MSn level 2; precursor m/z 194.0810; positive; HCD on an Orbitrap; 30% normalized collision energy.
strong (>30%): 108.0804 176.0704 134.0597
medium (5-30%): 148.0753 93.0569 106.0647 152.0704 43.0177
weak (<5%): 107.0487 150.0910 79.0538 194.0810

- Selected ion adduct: [M+H]+
- State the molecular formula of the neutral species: C10H11NO3
- List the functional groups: carboxylic acid; amide; benzene ring
- Enter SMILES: CC(=O)Nc1cccc(C(=O)O)c1C
- Which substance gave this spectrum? 3-ACETAMIDO-2-METHYLBENZOIC ACID
